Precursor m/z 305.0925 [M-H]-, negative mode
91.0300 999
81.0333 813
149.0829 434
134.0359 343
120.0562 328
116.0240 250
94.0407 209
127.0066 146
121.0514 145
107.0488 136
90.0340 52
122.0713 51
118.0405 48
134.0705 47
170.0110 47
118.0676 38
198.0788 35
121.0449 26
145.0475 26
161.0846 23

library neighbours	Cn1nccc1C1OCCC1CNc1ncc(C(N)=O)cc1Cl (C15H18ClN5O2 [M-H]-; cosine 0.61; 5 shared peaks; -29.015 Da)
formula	C13H15ClN6O
smiles	NC(=O)c1cnc(N2CCCC(c3nnc[nH]3)C2)c(Cl)c1
instrument	Bruker timsTOF Pro 2
collision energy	60 eV
ccs	161.3
